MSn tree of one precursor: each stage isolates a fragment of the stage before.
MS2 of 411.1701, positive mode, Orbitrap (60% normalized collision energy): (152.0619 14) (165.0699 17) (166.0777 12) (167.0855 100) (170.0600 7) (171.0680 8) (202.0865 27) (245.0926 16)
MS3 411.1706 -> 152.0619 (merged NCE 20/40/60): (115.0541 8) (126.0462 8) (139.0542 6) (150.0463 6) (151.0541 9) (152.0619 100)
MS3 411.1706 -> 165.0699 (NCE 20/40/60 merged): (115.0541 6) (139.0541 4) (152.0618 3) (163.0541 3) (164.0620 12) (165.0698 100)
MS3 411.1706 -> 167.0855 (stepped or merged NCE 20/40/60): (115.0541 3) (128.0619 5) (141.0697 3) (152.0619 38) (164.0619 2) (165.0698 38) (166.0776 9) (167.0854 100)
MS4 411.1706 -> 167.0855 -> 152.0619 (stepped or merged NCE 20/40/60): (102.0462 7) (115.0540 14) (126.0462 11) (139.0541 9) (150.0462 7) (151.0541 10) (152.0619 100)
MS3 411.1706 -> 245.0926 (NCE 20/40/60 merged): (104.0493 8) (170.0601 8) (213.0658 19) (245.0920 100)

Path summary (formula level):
C26H23N2O3+ -(C13H14N2O3)-> C13H9+
C26H23N2O3+ -(C13H12N2O3)-> C13H11+ -(CH3)-> C12H8+
C26H23N2O3+ -(C13H10)-> C13H13N2O3+
Adduct: [M+H]+
Formula: C26H22N2O3
Smiles: c1cccc(-n2cc(C(=O)NC(c3ccccc3)c3ccccc3)c(OC)cc2=O)c1
